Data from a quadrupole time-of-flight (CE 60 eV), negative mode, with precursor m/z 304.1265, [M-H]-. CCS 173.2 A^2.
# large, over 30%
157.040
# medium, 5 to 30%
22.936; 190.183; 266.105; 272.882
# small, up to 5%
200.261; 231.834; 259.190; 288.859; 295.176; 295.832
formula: C16H17F2N3O
fragments: 157.040 C9H5N2O-
smiles: Cc1cc(CC(=O)NCC2(c3ccc(F)cc3F)CC2)n[nH]1
